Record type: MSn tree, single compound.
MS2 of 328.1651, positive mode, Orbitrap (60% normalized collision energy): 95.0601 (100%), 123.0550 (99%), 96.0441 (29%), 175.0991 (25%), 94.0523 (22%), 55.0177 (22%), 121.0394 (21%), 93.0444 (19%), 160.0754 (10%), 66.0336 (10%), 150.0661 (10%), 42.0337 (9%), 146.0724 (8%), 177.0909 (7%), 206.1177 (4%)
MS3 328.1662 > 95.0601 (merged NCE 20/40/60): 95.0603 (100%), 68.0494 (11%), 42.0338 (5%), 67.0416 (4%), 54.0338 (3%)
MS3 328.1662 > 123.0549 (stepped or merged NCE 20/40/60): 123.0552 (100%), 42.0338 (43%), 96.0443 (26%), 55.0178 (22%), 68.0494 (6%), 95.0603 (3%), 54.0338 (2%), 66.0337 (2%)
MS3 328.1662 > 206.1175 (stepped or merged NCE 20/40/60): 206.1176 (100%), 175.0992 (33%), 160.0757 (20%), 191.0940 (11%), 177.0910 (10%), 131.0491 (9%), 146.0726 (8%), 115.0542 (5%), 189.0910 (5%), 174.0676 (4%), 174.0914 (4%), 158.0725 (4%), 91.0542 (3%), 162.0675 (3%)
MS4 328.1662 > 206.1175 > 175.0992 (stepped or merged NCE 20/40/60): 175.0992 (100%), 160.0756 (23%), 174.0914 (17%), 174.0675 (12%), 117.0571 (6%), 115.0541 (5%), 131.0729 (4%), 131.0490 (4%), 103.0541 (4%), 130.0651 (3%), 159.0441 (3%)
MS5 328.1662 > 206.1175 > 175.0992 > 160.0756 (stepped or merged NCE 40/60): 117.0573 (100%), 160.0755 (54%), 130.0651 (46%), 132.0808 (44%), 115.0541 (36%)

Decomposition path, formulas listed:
C18H22N3O3+ -(C13H15NO3)-> C5H7N2+
C18H22N3O3+ -(C12H15NO2)-> C6H7N2O+
C18H22N3O3+ -(C6H6N2O)-> C12H16NO2+ -(CH3O)-> C11H13NO+ -(CH3)-> C10H10NO+
1. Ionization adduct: [M+H]+
2. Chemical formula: C18H21N3O3
3. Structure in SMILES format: COc1cc2c(cc1OC)CCN(C(=O)c1ccnnc1C)CC2
